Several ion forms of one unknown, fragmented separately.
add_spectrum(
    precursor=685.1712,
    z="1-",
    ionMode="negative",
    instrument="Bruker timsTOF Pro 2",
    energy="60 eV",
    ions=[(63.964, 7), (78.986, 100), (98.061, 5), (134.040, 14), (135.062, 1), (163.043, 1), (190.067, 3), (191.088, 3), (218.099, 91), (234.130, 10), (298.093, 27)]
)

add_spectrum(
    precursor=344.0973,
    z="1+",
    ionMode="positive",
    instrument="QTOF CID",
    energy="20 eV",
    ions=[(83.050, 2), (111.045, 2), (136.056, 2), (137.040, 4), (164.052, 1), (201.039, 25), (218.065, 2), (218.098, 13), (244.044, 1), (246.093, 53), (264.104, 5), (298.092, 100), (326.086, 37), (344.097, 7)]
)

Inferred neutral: 343.0892 from 685.1712 as [2M-H]-, 343.0900 from 344.0973 as [M+H]+
Empirical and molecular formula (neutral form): C15H18FNO5S. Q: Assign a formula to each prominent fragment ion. from the [M+H]+ precursor, 326.086 C15H17FNO4S+; 298.092 C14H17FNO3S+; 246.093 C14H13FNO2+; 218.098 C13H13FNO+; 201.039 C9H10FO2S+. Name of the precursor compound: 1-({[5-fluoro-2-(methanesulfonylmethyl)phenyl]methyl}carbamoyl)cyclobutane-1-carboxylic acid. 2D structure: c1(CNC(=O)C2(C(=O)O)CCC2)cc(F)ccc1CS(C)(=O)=O.
